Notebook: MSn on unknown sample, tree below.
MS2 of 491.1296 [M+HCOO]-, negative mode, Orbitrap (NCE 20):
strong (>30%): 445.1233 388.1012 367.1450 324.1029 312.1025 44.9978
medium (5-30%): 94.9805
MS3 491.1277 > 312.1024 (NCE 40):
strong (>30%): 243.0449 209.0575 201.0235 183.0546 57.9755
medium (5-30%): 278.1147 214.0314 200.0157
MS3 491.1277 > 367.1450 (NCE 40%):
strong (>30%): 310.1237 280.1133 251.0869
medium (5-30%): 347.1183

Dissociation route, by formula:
C23H24FN2O7S- -(C2H4O4S)-> C21H20FN2O3-
{"formula": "C22H23FN2O5S", "name": "Nesbuvir", "smiles": "CNC(=O)c1c(-c2ccc(F)cc2)oc2cc(N(CCO)S(C)(=O)=O)c(C3CC3)cc12"}
